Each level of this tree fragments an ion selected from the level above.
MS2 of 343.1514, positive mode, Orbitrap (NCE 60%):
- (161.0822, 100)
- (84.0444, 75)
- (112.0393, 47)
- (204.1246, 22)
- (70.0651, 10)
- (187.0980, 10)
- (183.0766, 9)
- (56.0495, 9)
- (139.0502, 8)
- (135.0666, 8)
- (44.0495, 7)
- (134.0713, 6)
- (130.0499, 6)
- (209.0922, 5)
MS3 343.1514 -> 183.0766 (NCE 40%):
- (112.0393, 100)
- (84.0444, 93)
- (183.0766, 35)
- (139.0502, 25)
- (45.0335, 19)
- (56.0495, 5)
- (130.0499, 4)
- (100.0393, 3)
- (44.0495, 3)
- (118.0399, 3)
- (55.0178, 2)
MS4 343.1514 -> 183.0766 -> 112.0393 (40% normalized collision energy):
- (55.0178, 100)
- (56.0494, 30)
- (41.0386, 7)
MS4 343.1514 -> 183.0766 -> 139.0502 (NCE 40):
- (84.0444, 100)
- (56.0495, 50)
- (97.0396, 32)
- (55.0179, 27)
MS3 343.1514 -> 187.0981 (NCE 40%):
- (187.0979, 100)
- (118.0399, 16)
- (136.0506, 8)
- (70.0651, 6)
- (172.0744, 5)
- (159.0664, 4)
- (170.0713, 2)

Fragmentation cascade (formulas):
C16H19N6O3+ -(C8H8N4)-> C8H11N2O3+ -(C3H5NO)-> C5H6NO2+
C16H19N6O3+ -(C8H8N4)-> C8H11N2O3+ -(C2H4O)-> C6H7N2O2+
C16H19N6O3+ -(C6H8N2O3)-> C10H11N4+
{"adduct": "[M+H]+", "formula": "C16H18N6O3", "smiles": "O=C(CN1C(=O)CCC1=O)N1CCN(c2ncnc3[nH]ccc23)CC1"}
